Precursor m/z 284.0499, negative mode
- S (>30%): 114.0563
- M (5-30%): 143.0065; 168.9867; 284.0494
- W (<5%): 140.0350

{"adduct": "[M-H]-", "formula": "C13H13ClFNO3", "fragments": "168.9867 C8H3ClFO-, 143.0065 C7H5ClF-, 140.0350 C6H6NO3-, 114.0563 C5H8NO2-", "rdbe": "7", "smiles": "c1(CC(=O)NC2CC(C(=O)O)C2)ccc(F)cc1Cl", "instrument": "Bruker timsTOF Pro 2", "collision_energy": "stepped 20/40/60 eV", "ccs": "162.8"}
